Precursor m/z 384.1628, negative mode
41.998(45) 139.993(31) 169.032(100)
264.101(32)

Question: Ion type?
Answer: [M-H]-
Question: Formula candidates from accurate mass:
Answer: C17H28ClN5OS (-0.6 ppm), C12H25F2N7O3S (-1.8 ppm), C22H27NO3S (-2.8 ppm), C14H26ClF6N3 (-4.9 ppm); 38 CHNOPSFCl formulas within 5 ppm
Question: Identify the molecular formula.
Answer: C22H27NO3S
Question: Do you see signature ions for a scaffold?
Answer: 41.998 = cyanate
Question: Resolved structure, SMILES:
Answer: CCS(=O)(=O)c1ccc(C(C)NC(=O)C2(c3cccc(C)c3)CCC2)cc1
Question: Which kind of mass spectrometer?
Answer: Orbitrap ID-X
Question: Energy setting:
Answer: NCE 60%
